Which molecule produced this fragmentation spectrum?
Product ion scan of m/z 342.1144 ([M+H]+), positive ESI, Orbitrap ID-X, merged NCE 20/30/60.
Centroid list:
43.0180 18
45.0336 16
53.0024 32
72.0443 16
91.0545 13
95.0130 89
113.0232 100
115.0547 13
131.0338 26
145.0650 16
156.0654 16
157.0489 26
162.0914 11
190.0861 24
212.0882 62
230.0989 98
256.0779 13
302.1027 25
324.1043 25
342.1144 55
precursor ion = C16H18F2NO5+
fragments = 230.0989 C11H14F2NO2+, 212.0882 C11H12F2NO+, 113.0232 C5H5O3+, 95.0130 C5H3O2+, 53.0024 C3HO+
formula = C16H17F2NO5
smiles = O=C(O)C1(C(=O)N2CCOC(c3cccc(OC(F)F)c3)C2)CC1
